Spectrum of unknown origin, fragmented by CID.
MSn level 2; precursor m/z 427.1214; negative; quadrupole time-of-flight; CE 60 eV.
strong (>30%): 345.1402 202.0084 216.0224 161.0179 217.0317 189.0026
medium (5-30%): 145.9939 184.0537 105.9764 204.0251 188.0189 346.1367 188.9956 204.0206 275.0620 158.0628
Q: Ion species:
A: [M+HCOO]-
Q: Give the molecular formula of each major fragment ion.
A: 345.1402 C17H21N4O2S-; 202.0084 C9H4N3OS-; 161.0179 C8H5N2S-
Q: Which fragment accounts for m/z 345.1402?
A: C17H21N4O2S-
Q: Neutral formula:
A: C17H23ClN4O2S
Q: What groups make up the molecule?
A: amide; tertiary amine; morpholine; thiophene; pyrazole; aryl chloride
Q: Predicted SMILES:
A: Cn1cc(C(=O)NCCN2CCOC(C)(C)C2)c(-c2ccc(Cl)s2)n1
Q: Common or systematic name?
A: 3-(5-chlorothiophen-2-yl)-N-[2-(2,2-dimethylmorpholin-4-yl)ethyl]-1-methyl-1H-pyrazole-4-carboxamide
